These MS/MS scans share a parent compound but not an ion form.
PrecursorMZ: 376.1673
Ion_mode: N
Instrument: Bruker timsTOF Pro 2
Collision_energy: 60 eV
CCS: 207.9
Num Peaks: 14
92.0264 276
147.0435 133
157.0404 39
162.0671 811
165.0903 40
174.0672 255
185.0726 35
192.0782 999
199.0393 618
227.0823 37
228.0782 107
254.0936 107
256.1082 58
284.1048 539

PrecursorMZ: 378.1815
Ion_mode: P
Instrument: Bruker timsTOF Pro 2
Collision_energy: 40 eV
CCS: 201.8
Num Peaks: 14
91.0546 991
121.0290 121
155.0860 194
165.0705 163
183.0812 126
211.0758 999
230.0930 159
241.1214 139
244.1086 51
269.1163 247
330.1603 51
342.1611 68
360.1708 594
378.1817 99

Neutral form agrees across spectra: 377.1746 from 376.1673 as [M-H]-, 377.1742 from 378.1815 as [M+H]+.
Question: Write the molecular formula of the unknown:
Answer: C22H23N3O3
Question: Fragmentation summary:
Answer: from the [M-H]- precursor, 284.1048 C15H14N3O3-, 192.0782 C9H10N3O2-, 174.0672 C9H8N3O-, 162.0671 C8H8N3O-, 92.0264 C4H2N3-
Question: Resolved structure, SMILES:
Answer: O=C(Nc1cc(C2CCOCC2)[nH]n1)c1cccc(OCc2ccccc2)c1
